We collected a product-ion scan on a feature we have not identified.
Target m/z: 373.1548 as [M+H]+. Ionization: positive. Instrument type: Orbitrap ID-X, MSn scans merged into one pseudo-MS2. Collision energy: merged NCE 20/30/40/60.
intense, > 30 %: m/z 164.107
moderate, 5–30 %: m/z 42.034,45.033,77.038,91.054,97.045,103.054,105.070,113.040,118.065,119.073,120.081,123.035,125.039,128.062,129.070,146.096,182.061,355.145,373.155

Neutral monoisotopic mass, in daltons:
372.1485
Molecular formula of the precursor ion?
C20H22FN2O4+
Annotated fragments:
164.107 C10H14NO+; 125.039 C7H6FO+; 119.073 C8H9N+; 103.054 C8H7+; 91.054 C7H7+
State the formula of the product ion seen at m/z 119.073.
C8H9N+
From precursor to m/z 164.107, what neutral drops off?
C10H8FNO3
Diagnostic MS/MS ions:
91.054 = benzyl/tropylium
What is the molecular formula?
C20H21FN2O4
What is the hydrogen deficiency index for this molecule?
11
Annotated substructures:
amide, benzene ring, morpholine, aryl fluoride
In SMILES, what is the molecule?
O=C(COc1ccc(F)cc1)NCC(=O)N1CCOC(c2ccccc2)C1
